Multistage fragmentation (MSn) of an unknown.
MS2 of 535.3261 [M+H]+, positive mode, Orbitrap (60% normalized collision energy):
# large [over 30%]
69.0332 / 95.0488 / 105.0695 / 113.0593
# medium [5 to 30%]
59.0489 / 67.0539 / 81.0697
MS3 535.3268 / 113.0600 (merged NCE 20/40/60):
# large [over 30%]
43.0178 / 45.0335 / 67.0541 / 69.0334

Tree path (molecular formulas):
C30H47O8+, minus C24H38O6 gives C6H9O2+
What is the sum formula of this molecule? C30H46O8. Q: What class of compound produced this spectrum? Steroids and steroid derivatives. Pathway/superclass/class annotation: Terpenoids > Steroids. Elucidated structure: OC12CCC3C(CCC4(C)C(C5=CC(=O)OC5)CCC34O)C1(C)CCC(OC1CC(OC)C(O)C(C)O1)C2. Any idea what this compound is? Periplocymarin. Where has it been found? Periploca sepium, Strophanthus kombe and others.
